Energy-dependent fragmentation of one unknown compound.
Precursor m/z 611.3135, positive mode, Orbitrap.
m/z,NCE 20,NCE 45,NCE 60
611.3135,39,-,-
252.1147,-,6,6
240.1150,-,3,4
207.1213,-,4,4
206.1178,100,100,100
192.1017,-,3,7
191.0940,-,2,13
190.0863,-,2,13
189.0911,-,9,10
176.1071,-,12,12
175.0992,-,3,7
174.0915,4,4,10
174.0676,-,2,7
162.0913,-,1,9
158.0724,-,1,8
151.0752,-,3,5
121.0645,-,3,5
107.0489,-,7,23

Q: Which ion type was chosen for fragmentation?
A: [M+H]+
Q: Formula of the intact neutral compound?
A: C37H42N2O6
Q: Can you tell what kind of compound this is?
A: Isoquinolines and derivatives / Benzylisoquinolines
Q: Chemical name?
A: Liensinine
Q: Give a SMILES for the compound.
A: COc1cc2c(cc1OC)C(Cc1ccc(O)c(Oc3cc4c(cc3OC)CCN(C)C4Cc3ccc(O)cc3)c1)N(C)CC2
Q: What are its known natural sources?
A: Nelumbo nucifera
